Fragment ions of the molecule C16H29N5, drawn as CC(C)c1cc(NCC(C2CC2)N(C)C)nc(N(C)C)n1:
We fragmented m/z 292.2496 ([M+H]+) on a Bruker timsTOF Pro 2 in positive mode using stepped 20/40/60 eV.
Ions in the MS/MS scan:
>30%: 247.192, 292.250
5-30%: 95.061, 98.097, 112.112, 150.102, 164.118, 165.114, 166.122, 179.130, 181.145, 217.144, 231.161
<5%: 71.073, 191.129
Ion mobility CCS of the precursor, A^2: 181.0
